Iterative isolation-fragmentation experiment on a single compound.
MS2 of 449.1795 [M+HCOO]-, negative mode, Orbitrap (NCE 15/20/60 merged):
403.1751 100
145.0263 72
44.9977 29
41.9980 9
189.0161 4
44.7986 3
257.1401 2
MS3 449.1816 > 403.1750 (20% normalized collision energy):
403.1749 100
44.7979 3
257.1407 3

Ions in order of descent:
C22H24F3N4O3- -(CH2O2)-> C21H22F3N4O-
Q: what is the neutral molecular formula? C21H23F3N4O. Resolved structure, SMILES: O=C(NC1CCN(c2cc3c(nn2)CCCC3)CC1)c1cccc(C(F)(F)F)c1. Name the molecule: N-[1-(5,6,7,8-tetrahydrocinnolin-3-yl)piperidin-4-yl]-3-(trifluoromethyl)benzamide.
